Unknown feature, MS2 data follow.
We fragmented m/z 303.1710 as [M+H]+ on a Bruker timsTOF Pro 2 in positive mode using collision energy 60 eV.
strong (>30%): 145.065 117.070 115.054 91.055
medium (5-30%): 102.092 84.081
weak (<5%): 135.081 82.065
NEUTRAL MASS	302.1630
PRECURSOR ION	C17H23N2O3+
FRAGMENTS	145.065 C10H9O+, 117.070 C9H9+, 115.054 C9H7+
FORMULA	C17H22N2O3
RDBE	8
SMILES	O=C(NCC(=O)N1CCC(CO)C1)c1ccc2c(c1)CCC2
